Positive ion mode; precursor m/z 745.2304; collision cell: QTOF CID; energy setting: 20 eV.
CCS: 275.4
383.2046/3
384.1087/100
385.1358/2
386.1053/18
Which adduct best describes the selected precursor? [2M+Na]+. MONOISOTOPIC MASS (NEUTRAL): 361.1193. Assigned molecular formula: C18H20ClN3O3.
